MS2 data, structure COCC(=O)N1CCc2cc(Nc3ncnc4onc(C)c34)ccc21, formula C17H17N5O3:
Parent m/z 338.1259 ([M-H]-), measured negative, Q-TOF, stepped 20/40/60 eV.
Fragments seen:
major [over 30%] at m/z 264.090 [C14H10N5O-], 338.127 [C17H16N5O3-].
moderate [5 to 30%] at m/z 196.051, 238.086, 250.073 [C13H8N5O-], 311.115 [C16H15N4O3-].
minor [up to 5%] at m/z 195.069 [C11H7N4-], 237.078 [C13H9N4O-], 248.058 [C13H6N5O-], 266.103 [C14H12N5O-].
Ion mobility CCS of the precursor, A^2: 186.3
